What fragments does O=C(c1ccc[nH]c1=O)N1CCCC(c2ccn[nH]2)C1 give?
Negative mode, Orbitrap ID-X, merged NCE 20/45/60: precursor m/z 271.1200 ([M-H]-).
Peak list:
• (41.9983,4.5) CNO-
• (81.0454,17.4) C4H5N2-
• (94.0296,11.3) C5H4NO-
• (119.0249,2.6) C6H3N2O-
• (137.0356,18.9) C6H5N2O2-
• (148.0876,3.0) C8H10N3-
• (150.1035,61.7) C8H12N3-
• (271.1191,100.0) C14H15N4O2-
